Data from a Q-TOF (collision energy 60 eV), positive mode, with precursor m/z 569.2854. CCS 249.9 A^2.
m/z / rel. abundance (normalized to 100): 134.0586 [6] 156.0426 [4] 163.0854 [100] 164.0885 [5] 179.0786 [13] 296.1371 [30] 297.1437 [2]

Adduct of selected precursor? [2M+Na]+. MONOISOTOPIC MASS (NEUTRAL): 273.1477. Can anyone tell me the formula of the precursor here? C30H38N6NaO4+. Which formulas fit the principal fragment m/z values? 296.1371 C15H19N3NaO2+. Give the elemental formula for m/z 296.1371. C15H19N3NaO2+. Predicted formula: C15H19N3O2. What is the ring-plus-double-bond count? 8. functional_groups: amide; benzene ring. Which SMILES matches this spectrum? CCC(CC)C(=O)Nc1nonc1-c1ccc(C)cc1.
